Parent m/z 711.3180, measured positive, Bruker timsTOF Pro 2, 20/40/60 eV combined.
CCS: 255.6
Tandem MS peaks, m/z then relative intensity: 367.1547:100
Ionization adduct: [2M+Na]+
Monoisotopic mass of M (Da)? 344.1649
Molecular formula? C18H21FN4O2
